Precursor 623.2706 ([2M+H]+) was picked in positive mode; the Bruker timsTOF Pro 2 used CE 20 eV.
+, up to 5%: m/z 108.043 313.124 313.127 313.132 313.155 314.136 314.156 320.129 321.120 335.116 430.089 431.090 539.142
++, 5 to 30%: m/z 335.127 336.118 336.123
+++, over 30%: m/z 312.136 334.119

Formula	C14H21N3O3S
Smiles	C1CC(NC(=O)c2cc[nH]c2C)CCN1S(=O)(=O)C1CC1
Name	N-[1-(cyclopropanesulfonyl)piperidin-4-yl]-2-methyl-1H-pyrrole-3-carboxamide
